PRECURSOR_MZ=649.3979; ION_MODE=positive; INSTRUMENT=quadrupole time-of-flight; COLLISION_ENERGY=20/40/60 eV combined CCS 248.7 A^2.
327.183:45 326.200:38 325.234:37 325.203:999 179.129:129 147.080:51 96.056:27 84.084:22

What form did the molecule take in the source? [2M+H]+. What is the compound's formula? C19H24N4O. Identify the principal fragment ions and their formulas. 325.203 C19H25N4O+; 179.129 C9H15N4+; 147.080 C10H11O+. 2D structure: C1CC(Nc2cccnn2)CCN1C(=O)CCCc1ccccc1. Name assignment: 4-phenyl-1-{4-[(pyridazin-3-yl)amino]piperidin-1-yl}butan-1-one.
